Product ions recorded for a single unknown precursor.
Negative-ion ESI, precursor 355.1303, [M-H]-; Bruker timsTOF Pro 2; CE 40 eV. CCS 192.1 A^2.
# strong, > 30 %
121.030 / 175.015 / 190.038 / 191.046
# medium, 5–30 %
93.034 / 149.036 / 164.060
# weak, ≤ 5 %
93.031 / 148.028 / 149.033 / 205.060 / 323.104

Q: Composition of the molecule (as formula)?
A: C19H20N2O5
Q: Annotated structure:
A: COc1ccc(NC(C)=O)cc1NC(=O)Cc1ccc2c(c1)OCCO2
